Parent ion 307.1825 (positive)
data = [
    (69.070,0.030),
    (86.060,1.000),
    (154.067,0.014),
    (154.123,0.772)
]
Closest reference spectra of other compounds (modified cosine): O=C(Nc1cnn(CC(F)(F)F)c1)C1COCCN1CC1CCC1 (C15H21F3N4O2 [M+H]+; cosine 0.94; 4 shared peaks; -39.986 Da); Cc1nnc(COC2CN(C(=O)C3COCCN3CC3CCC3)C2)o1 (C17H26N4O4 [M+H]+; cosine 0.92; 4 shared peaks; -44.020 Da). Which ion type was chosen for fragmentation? [M+H]+. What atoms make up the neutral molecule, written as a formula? C17H23FN2O2. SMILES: Cc1ccc(NC(=O)C2COCCN2C2CCCC2)cc1F. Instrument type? Bruker timsTOF Pro 2. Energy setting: 40 eV. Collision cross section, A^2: 176.2.
